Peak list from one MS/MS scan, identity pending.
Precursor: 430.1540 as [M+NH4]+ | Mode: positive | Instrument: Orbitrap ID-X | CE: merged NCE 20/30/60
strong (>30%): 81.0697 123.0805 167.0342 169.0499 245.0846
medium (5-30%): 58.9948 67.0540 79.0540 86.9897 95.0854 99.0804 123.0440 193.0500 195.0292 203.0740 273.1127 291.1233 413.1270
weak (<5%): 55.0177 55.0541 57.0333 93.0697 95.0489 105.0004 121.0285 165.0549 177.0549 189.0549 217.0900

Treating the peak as [M+NH4]+ leaves a neutral of 430.1540 - 18.0338 = 412.1202 Da.
Neutral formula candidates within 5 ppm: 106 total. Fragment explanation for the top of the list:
C18H22FN2O6P +0.5 ppm, 96%
C17H18F2N4O6 +1.8 ppm, 96%
C19H24O8S +2.4 ppm, 100%
C17H18F2N4O6 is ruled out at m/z 58.9948, a fragment that C19H24O8S explains as C2H3S+.
C19H24O8S is favoured by the fragmentation data (+2.4 ppm; RDBE 8).
The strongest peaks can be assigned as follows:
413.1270 C19H25O8S+, loss of ammonia from the adduct (H3N)
291.1233 C16H19O5+, loss of C3H9NO3S
273.1127 C16H17O4+, loss of C3H11NO4S
86.9897 C3H3OS+, loss of C16H25NO7
58.9948 C2H3S+, loss of C17H25NO8
Which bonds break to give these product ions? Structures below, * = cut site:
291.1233 *C1CCCC(C)OC(=O)Cc2cc(O)cc(O)c2C(=O)C1
Biosynthetic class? Polyketides / Macrolides / Zearalenones
It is Sumalarin C, C19H24O8S; SMILES string CC1CCCC(SCC(O)C(=O)O)CC(=O)c2c(O)cc(O)cc2CC(=O)O1.
